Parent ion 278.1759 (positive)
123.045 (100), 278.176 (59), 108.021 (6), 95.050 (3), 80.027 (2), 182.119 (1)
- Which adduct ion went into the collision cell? [M+H]+
- Which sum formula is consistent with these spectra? C16H23NO3
- Annotated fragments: 123.045 C7H7O2+, 108.021 C6H4O2+
- Inferred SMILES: o1ccc(C(=O)N2CCC(C3CCOCC3)C2)c1CC
- Instrument: Bruker timsTOF Pro 2
- CE: stepped 20/40/60 eV
- CCS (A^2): 168.8
